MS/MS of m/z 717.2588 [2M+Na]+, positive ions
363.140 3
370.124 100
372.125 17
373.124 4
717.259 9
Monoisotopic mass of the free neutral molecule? 347.1337
Which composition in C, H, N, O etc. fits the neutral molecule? C14H25N3O3S2
Instrument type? Bruker timsTOF Pro 2
Energy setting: 20 eV
Collision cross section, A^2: 262.6
